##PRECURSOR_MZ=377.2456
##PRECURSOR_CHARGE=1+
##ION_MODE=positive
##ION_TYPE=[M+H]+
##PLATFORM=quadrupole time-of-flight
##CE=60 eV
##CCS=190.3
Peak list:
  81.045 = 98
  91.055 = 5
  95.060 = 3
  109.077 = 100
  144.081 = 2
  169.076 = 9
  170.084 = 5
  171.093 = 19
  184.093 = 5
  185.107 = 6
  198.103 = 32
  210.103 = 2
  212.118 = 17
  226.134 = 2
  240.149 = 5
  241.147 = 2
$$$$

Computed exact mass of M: 376.2375. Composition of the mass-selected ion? C22H29N6+. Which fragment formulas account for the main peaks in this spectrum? 212.118 C13H14N3+; 198.103 C12H12N3+; 171.093 C11H11N2+; 109.077 C6H9N2+; 81.045 C4H5N2+. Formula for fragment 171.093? C11H11N2+. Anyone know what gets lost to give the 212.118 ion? C9H15N3. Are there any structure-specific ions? 91.055 = benzyl/tropylium. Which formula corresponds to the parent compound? C22H28N6. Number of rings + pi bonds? 12. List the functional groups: tertiary amine, aniline nitrogen, benzene ring, pyrazole, pyrimidine. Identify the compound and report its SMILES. CCn1cc(CN2CCCN(c3ccnc(Cc4ccccc4)n3)CC2)cn1.
